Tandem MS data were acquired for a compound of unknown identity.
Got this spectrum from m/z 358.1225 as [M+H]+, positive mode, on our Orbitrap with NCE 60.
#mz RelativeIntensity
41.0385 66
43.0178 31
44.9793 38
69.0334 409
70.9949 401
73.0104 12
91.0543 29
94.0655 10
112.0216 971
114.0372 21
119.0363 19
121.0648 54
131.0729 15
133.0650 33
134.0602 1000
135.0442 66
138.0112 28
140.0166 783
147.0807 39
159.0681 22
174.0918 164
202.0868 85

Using [M+H]+, the arithmetic 358.1225 - 1.0073 gives 357.1152 Da for M.
Elemental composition C18H19N3O3S (+1.4 ppm, RDBE 11), picked from 41 formulas within 5 ppm.
Breaking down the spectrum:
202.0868 C12H12NO2+, loss of C6H8N2OS
174.0918 C11H12NO+, loss of C7H8N2O2S
140.0166 C6H6NOS+, loss of C12H14N2O2
134.0602 C8H8NO+, loss of C10H12N2O2S
112.0216 C5H6NS+, loss of C13H14N2O3
Spectrum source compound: COc1ccc(-c2nc(CCNC(=O)c3sc(C)nc3C)co2)cc1, C18H19N3O3S.
